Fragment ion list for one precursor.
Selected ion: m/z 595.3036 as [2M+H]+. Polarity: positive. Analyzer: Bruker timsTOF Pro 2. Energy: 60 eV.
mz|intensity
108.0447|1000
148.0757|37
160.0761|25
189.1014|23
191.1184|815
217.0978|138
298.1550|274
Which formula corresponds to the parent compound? C17H19N3O2
Resolved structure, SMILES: Cc1c[nH]cc1C(=O)N1CC2CC(C1)c1cccc(=O)n1C2
